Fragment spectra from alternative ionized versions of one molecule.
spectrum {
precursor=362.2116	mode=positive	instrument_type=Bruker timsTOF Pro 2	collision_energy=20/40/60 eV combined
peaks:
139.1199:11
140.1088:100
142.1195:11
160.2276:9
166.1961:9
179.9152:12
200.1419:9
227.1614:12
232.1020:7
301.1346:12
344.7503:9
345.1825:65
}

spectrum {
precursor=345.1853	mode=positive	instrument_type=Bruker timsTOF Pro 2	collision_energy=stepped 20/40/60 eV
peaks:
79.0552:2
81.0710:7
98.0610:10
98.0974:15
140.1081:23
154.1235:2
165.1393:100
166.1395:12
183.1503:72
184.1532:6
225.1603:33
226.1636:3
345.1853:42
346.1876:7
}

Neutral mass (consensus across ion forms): 344.1778 from 362.2116 as [M+NH4]+, 344.1780 from 345.1853 as [M+H]+
formula: C16H28N2O4S
fragments: from the [M+NH4]+ precursor, 345.1825 C16H29N2O4S+, 301.1346 C14H23NO4S+, 232.1020 C10H18NO3S+, 140.1088 C8H14NO+
smiles: CC(C)(C)S(=O)(=O)CC(=O)N1CCCCC1CN1CCCC1=O
